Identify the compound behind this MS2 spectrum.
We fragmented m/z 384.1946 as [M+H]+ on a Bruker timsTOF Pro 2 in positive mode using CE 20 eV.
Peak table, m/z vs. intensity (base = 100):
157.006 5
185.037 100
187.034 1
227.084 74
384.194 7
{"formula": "C20H30ClNO4", "smiles": "CCCOc1c(Cl)cc(CN2CCOC3(CCOCC3)C2)cc1OCC"}
